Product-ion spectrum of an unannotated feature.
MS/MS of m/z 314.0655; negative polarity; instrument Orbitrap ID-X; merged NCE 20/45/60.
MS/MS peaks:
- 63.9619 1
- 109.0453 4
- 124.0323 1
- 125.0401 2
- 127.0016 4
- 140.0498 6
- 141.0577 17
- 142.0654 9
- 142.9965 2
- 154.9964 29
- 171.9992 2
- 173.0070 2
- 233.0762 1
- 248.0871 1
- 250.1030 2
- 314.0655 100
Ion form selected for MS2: [M-H]-. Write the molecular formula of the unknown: C17H14FNO2S. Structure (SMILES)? Cc1cc(F)ccc1S(=O)(=O)Nc1cccc2ccccc12.
